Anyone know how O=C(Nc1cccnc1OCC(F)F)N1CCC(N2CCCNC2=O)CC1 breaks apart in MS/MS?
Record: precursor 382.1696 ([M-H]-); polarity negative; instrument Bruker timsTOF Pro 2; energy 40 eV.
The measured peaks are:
Dominant (over 30%)	362.165 [C17H21FN5O3-],342.158 [C17H20N5O3-],159.020 [C8H3N2O2-],135.019 [C6H3N2O2-],133.041 [C7H5N2O-],132.033
Intermediate (5 to 30%)	382.168 [C17H22F2N5O3-],316.142 [C15H18N5O3-],299.150 [C16H19N4O2-],298.168 [C16H20N5O-],243.124 [C13H15N4O-],199.032 [C8H5F2N2O2-],182.130 [C9H16N3O-],179.026 [C8H4FN2O2-],134.036 [C6H4N3O-],131.024 [C7H3N2O-],108.034,105.046 [C6H5N2-],104.039,78.035 [C5H4N-]
